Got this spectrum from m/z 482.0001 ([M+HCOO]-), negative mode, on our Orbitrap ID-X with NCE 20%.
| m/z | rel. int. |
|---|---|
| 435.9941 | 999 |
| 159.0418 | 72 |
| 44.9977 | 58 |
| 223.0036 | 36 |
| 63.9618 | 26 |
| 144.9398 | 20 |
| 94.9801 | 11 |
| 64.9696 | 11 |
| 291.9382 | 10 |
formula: C15H15BrF3N3O2S
precursor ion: C16H16BrF3N3O4S-
fragments: 435.9941 C15H14BrF3N3O2S-
neutral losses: CH2O2 (formic acid from the adduct) to 435.9941
smiles: O=S(=O)(Cc1ccc(C(F)(F)F)cc1)N1CC(Cn2cc(Br)cn2)C1
